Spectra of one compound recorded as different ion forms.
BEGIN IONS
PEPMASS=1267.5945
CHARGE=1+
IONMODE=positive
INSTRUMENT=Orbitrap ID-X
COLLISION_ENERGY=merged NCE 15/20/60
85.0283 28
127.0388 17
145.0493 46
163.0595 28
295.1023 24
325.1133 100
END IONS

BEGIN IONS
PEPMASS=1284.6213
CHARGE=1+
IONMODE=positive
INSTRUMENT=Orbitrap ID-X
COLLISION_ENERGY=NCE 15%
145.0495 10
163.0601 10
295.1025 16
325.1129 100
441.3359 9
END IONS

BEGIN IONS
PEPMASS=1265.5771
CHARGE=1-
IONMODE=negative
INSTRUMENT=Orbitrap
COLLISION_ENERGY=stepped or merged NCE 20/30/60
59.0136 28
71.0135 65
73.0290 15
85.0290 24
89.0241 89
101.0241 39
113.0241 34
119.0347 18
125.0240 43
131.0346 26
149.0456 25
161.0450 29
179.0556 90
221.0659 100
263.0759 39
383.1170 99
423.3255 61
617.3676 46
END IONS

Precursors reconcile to 1266.5872 from 1267.5945 as [M+H]+; 1266.5875 from 1284.6213 as [M+NH4]+; 1266.5844 from 1265.5771 as [M-H]-.
{"formula": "C59H94O29", "fragments": "from the [M+NH4]+ precursor, 325.1129 C12H21O10+; 295.1025 C11H19O9+; 163.0601 C6H11O5+; 145.0495 C6H9O4+", "class": "Lipids and lipid-like molecules > Prenol lipids > Terpene glycosides", "smiles": "CC1(C)CCC2(C(=O)OC3OC(COC4OC(CO)C(O)C(O)C4OC4OC(CO)C(O)C(O)C4O)C(O)C(OC4OC(CO)C(O)C(O)C4O)C3O)CCC3(C)C(=CCC4C5(C)CCC(OC6OCC(O)C(O)C6O)C(C)(C(=O)O)C5CCC43C)C2C1", "main_genus": "Dianthus"}
